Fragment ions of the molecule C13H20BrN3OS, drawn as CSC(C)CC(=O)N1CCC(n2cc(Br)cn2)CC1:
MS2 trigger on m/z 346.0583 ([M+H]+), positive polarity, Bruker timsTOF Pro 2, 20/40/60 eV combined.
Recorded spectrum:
strong (>30%): 230.0291 [C8H13BrN3+] 346.0586 [C13H21BrN3OS+] 298.0554 [C12H17BrN3O+] 256.0090 [C9H11BrN3O+] 75.0274 [C3H7S+] 84.0817 [C5H10N+]
medium (5-30%): 89.0427 [C4H9S+] 146.9563 [C3H4BrN2+] 152.1079 [C9H14NO+] 117.0375 [C5H9OS+] 200.1100 [C10H18NOS+]
weak (<5%): 158.9571 110.0613 [C6H8NO+] 213.0025 [C8H10BrN2+]
CCS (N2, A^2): 172.8
